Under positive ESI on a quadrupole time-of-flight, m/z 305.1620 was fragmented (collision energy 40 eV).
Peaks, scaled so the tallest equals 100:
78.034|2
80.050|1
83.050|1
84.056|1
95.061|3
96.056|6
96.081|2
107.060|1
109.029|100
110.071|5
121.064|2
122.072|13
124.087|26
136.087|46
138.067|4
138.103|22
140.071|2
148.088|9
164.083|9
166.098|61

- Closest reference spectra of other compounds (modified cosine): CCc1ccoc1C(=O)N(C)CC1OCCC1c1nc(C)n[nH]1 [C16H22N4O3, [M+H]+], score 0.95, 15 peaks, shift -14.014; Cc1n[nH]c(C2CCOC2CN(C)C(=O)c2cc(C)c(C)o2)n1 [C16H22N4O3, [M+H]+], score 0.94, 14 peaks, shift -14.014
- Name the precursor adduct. [M+H]+
- Formula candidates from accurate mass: C12H21FN4O4 (+0.1 ppm), C14H25ClN2O3 (-2.1 ppm), C15H20N4O3 (+3.9 ppm); 22 CHNOPSFCl formulas within 10 ppm
- what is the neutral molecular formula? C15H20N4O3
- Structure, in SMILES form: Cc1n[nH]c(C2CCOC2CN(C)C(=O)c2occc2C)n1
- Exam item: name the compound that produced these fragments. N,3-dimethyl-N-{[(2S,3S)-3-(3-methyl-1H-1,2,4-triazol-5-yl)oxolan-2-yl]methyl}furan-2-carboxamide
